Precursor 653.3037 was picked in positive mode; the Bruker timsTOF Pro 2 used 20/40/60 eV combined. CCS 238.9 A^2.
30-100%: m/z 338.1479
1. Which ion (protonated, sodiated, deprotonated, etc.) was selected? [2M+Na]+
2. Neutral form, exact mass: 315.1583
3. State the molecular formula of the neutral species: C17H21N3O3
